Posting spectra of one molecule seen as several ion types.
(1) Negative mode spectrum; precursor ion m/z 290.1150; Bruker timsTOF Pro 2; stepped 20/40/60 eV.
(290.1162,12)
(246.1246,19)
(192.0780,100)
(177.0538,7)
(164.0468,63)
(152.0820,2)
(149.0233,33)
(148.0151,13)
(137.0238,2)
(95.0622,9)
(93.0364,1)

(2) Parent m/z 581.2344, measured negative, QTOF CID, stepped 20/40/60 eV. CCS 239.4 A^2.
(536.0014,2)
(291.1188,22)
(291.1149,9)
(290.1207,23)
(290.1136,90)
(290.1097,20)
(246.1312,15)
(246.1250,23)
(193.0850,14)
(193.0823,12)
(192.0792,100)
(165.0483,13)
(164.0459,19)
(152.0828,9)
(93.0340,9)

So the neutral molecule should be 291.1223 from 290.1150 as [M-H]-, 291.1208 from 581.2344 as [2M-H]-.
{"formula": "C14H17N3O4", "fragments": "from the [2M-H]- precursor, 290.1136 C14H16N3O4-, 246.1250 C13H16N3O2-, 152.0828 C7H10N3O-, 93.0340 C6H5O-", "smiles": "o1c(CN(C)C(=O)c2cnn(CC)c2)cc(C(=O)O)c1C"}
